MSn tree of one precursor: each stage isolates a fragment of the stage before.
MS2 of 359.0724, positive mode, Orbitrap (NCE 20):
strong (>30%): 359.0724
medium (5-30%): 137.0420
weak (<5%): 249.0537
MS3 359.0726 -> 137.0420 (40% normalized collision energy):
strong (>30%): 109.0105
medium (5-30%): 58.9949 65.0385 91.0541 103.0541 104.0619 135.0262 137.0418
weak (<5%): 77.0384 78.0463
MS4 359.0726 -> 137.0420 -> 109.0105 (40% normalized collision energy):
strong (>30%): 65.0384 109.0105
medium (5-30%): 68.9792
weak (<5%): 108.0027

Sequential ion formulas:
C17H16ClN4OS+ -(C9H7ClN4O)-> C8H9S+ -(C2H4)-> C6H5S+
Question: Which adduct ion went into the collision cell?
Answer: [M+H]+
Question: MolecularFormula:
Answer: C17H15ClN4OS
Question: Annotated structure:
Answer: O=C(NCCSc1ccccc1)c1cc(-n2cnnc2)ccc1Cl
